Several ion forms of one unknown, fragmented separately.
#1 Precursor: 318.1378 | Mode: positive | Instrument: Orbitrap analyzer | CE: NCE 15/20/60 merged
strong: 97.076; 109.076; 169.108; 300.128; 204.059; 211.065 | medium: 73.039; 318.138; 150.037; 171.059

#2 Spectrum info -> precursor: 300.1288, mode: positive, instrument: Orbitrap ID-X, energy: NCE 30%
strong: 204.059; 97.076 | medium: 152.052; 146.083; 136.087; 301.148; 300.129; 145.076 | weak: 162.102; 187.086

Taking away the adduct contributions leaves 317.1305 from 318.1378 as [M+H]+; 317.1321 from 300.1288 as [M+H-H2O]+.
Q: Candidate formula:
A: C15H19N5OS
Q: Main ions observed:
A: from the [M+H]+ precursor, 300.128 C15H18N5S+; 204.059 C10H10N3S+; 169.108 C7H13N4O+; 109.076 C6H9N2+; 97.076 C5H9N2+
Q: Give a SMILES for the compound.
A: Cc1cccc(NC(=S)NNC(=O)Cn2nc(C)cc2C)c1
